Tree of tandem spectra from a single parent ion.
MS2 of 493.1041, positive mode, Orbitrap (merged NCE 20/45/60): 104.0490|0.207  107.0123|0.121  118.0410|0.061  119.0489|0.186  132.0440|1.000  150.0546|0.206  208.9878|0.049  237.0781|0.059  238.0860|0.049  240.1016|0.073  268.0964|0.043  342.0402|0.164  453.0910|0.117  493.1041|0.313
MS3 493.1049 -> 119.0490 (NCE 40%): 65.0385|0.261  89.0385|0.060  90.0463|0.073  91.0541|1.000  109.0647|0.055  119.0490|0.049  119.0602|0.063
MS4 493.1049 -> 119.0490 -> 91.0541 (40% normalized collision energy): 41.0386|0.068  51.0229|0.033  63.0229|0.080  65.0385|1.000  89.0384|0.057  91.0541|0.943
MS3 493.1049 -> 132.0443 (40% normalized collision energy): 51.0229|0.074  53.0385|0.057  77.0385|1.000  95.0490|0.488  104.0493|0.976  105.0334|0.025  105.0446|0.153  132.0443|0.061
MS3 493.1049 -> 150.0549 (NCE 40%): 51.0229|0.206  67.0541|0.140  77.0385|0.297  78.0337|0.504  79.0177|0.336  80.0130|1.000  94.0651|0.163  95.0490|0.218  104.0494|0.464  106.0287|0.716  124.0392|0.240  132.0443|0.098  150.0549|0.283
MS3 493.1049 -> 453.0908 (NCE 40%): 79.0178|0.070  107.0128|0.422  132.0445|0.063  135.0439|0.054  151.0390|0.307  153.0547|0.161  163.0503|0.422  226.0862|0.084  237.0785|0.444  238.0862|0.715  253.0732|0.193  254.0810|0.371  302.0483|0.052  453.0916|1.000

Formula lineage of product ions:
C23H20F3N2O5S+ -(C15H13F3N2O4S)-> C8H7O+ -(CO)-> C7H7+
C23H20F3N2O5S+ -(C15H14F3NO4S)-> C8H6NO+
C23H20F3N2O5S+ -(C15H12F3NO3S)-> C8H8NO2+
C23H20F3N2O5S+ -(F2H2)-> C23H18FN2O5S+
1. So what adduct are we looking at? [M+H]+
2. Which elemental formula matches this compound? C23H19F3N2O5S
3. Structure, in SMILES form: O=C(Nc1ccc2c(c1)OCCO2)c1ccc(CNS(=O)(=O)c2cccc(C(F)(F)F)c2)cc1
